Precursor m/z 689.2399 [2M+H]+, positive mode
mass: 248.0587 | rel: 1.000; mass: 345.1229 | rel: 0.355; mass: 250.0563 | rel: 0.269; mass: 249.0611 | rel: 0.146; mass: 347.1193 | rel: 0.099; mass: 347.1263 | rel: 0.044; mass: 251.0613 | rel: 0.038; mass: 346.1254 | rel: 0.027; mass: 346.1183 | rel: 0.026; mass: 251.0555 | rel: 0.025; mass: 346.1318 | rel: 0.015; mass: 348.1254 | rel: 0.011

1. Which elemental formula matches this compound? C16H17ClN6O
2. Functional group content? amide; benzene ring; pyrazole; aryl chloride
3. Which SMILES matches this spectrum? CCc1nncn1CCNC(=O)c1cc(-c2ccccc2Cl)[nH]n1
4. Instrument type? Bruker timsTOF Pro 2
5. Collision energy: 40 eV
6. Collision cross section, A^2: 245.8
